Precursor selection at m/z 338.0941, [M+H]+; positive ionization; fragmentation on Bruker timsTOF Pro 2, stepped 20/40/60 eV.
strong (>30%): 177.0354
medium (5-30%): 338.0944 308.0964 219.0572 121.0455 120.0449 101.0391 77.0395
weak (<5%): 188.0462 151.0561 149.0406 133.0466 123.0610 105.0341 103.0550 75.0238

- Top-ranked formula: C18H12FN3O3
- Predicted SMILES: Cc1c(C(=O)Nc2nonc2-c2ccccc2)oc2ccc(F)cc12
- Exam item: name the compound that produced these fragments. 5-fluoro-3-methyl-N-(4-phenyl-1,2,5-oxadiazol-3-yl)-1-benzofuran-2-carboxamide
